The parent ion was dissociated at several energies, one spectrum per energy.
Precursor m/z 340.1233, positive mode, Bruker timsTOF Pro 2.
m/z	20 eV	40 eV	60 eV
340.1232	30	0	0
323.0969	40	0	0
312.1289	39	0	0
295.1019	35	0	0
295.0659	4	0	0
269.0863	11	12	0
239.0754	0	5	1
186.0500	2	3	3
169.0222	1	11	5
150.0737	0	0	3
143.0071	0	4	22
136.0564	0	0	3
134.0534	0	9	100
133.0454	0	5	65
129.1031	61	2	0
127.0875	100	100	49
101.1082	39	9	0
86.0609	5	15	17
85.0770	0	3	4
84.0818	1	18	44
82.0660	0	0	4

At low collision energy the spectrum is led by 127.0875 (C6H11N2O+); at high energy, 134.0534 (C9H7F+) takes over.
Question: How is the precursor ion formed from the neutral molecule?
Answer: [M+H]+
Question: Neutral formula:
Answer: C16H19ClFN3O2
Question: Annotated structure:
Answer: c1(C2CC2NC(=O)N2CCCNC(=O)C2C)c(F)cccc1Cl
Question: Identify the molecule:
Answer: N-[(1R,2S)-2-(2-chloro-6-fluorophenyl)cyclopropyl]-2-methyl-3-oxo-1,4-diazepane-1-carboxamide
